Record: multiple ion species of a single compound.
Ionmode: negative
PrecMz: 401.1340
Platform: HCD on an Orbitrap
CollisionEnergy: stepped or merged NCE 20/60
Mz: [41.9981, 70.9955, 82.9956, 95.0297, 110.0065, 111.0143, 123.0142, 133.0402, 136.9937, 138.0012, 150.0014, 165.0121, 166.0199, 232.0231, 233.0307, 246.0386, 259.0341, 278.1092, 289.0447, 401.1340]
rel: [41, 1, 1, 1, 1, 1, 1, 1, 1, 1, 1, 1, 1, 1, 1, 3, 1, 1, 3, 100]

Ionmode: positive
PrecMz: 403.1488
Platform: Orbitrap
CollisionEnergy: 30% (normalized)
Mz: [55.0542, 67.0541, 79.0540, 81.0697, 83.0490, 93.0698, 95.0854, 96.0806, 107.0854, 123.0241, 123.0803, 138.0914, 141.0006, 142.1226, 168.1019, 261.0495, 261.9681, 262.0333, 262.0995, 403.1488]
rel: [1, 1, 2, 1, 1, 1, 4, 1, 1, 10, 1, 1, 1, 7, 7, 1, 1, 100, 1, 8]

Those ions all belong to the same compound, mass 402.1413 from 401.1340 as [M-H]-; 402.1415 from 403.1488 as [M+H]+.
Formula	C21H23FN2O3S
Fragments	from the [M+H]+ precursor, 262.0333 C13H9FNO2S+; 168.1019 C9H14NO2+; 142.1226 C8H16NO+; 123.0241 C7H4FO+; 95.0854 C7H11+
Smiles	C1COCCC1C1CN(C(=O)c2sc(NC(=O)c3cccc(F)c3)cc2C)C1
